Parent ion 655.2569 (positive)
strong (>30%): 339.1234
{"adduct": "[2M+Na]+", "formula": "C16H17FN4O2", "instrument": "Bruker timsTOF Pro 2", "collision_energy": "20 eV", "ccs": "259.7"}
